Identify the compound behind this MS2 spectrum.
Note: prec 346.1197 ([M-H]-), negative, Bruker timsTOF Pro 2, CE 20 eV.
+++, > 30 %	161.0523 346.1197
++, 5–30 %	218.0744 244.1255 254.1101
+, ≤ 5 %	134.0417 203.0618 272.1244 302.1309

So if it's [M-H]-, the molecule itself is 346.1197 + 1.0073 = 347.1270 Da.
Taking C17H18FN3O4 from the 75 candidates at 10 ppm (-3.3 ppm error, RDBE 10).
Fragment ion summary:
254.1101 C15H13FN3-, loss of C2H4O4
244.1255 C14H15FN3-, loss of C3H2O4
218.0744 C11H9FN3O-, loss of C6H8O3
161.0523 C9H6FN2-, loss of C8H11NO4
Product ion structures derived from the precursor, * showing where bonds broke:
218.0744 *CN(*)C(=O)c1ccn(-c2cccc(F)c2)n1
161.0523 *c1ccn(-c2cccc(F)c2)n1
Taken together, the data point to O=C(O)CN(C(=O)c1ccn(-c2cccc(F)c2)n1)C1CCOCC1 (C17H18FN3O4).
